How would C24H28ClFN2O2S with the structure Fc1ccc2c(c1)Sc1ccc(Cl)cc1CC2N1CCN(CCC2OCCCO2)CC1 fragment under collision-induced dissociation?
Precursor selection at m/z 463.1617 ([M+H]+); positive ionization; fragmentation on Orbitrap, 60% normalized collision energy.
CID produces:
MAJOR [30-100%]: 228.040,263.009
MODERATE [5-30%]: 99.091,230.029
MINOR [0-5%]: 183.060,227.032
